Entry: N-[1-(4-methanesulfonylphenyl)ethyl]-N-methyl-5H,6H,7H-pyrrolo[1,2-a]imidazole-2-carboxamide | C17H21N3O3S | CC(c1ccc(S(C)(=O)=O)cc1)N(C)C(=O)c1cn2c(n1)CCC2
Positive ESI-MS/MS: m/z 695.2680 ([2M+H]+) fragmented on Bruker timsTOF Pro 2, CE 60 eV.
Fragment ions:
#m/z,RelativeIntensity,label
166.0994,1.00,
135.0569,0.49,C7H7N2O+
121.0664,0.15,
153.0662,0.14,
CCS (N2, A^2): 242.7
